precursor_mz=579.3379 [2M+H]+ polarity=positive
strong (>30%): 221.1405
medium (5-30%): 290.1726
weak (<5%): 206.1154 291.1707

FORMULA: C13H19N7O
FRAGMENTS: 290.1726 C13H20N7O+; 221.1405 C11H17N4O+
NAME: 5-methoxy-6-{4-[(4H-1,2,4-triazol-4-yl)methyl]piperidin-1-yl}pyrimidin-4-amine
SMILES: COc1c(N)ncnc1N1CCC(Cn2cnnc2)CC1
INSTRUMENT: Bruker timsTOF Pro 2
COLLISION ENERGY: 40 eV
CCS: 224.9
